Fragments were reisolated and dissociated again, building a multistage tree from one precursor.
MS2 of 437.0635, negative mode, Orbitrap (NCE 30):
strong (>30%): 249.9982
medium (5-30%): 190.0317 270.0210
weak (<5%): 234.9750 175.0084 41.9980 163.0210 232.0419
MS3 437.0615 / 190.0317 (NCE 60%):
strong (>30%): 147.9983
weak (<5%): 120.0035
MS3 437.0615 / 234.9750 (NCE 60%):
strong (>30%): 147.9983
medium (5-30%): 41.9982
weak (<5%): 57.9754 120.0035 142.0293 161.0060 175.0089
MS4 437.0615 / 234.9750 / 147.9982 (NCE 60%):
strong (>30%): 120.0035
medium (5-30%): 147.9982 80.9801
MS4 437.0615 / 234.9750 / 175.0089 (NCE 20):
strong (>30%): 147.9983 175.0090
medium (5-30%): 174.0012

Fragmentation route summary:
C22H17N2O4S2-, minus C12H9NO3S gives C10H8NOS-
C22H17N2O4S2-, minus C12H12NO2 gives C10H5NO2S2-, minus COS gives C9H5NOS-
{"adduct": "[M-H]-", "formula": "C22H18N2O4S2", "smiles": "COc1ccc(C2c3sc(=O)[nH]c3SC3C(=O)N(c4ccc(C)cc4)C(=O)C32)cc1"}
